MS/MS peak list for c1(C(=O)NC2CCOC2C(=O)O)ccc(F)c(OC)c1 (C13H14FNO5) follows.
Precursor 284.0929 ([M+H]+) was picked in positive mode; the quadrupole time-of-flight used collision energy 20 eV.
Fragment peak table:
86.060 [11] (C4H8NO+) / 153.035 [100] (C8H6FO2+) / 238.088 [17] (C12H13FNO3+)
CCS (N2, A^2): 160.3
